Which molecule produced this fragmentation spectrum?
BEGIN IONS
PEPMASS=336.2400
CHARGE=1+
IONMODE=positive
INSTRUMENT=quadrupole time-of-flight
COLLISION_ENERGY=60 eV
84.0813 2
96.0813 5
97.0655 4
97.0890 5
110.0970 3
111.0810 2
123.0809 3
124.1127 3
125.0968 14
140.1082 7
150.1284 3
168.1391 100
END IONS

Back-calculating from [M+H]+, 336.2400 - 1.0073 yields a neutral mass of 335.2327 Da.
Of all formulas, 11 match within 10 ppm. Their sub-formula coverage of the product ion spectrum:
C17H29N5O2 +1.8 ppm, 100%
C12H27F2N9 -9.0 ppm, 100%
C15H28F3N5 +9.1 ppm, 100%
Peak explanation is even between C17H29N5O2 and C12H27F2N9. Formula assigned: C17H29N5O2 (+1.8 ppm, RDBE 6).
Reading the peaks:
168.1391 C10H18NO+, loss of C7H12N4O
140.1082 C8H14NO+, loss of C9H16N4O
125.0968 C8H13O+, loss of C9H17N5O
124.1127 C8H14N+, loss of C9H16N4O2
123.0809 C8H11O+, loss of C9H19N5O
97.0890 C6H11N+, loss of C11H19N4O2
97.0655 C6H9O+, loss of C11H21N5O
96.0813 C6H10N+, loss of C11H20N4O2
Substructures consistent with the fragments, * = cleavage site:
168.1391 *CN1CCCC2(CCCCO2)C1
97.0655 *CC1CCOCC1
This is 8-({1-[(oxan-4-yl)methyl]-1H-1,2,3,4-tetrazol-5-yl}methyl)-1-oxa-8-azaspiro[5.5]undecane (C17H29N5O2): C1CC(Cn2nnnc2CN2CCCC3(CCCCO3)C2)CCO1
